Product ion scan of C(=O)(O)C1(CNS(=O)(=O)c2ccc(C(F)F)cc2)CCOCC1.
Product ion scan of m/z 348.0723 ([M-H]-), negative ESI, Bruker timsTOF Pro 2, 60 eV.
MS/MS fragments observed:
206.009 / 11.1
123.025 / 3.1
122.041 / 100.0
102.034 / 72.6
78.973 / 2.1
Collision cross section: 185.4
